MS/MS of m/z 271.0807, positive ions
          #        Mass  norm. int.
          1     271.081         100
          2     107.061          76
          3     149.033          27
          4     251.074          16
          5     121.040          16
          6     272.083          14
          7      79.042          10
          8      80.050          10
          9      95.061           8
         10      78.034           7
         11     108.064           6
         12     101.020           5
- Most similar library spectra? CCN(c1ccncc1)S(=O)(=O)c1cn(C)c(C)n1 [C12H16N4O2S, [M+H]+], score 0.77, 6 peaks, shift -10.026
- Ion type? [M+H]+
- Neutral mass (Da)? 270.0728
- What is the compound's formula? C11H9F3N4O
- Assigned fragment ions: 251.074 C11H9F2N4O+; 149.033 C5H4F3N2+; 121.040 C6H5N2O+; 107.061 C6H7N2+; 95.061 C5H7N2+; 80.050 C5H6N+; 78.034 C5H4N+
- Annotated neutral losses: FH (hydrogen fluoride) to 251.074
- Degree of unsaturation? 8
- Predicted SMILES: O=C(Cn1ccc(C(F)(F)F)n1)Nc1cccnc1
- Instrument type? Bruker timsTOF Pro 2
- Energy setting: 20/40/60 eV combined
- Collision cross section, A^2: 158.3
